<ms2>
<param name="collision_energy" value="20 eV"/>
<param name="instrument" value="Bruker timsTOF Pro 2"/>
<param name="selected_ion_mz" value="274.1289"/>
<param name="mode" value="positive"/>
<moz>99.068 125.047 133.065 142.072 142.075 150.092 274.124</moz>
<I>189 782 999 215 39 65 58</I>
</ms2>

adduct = [M+H]+
neutral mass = 273.1226
formula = C13H15N5O2
fragments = 150.092 C9H12NO+, 142.072 C4H8N5O+, 133.065 C9H9O+, 125.047 C4H5N4O+, 99.068 C3H7N4+
smiles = N(C(=O)Nc1ncnn1C)C1c2ccccc2CC1O
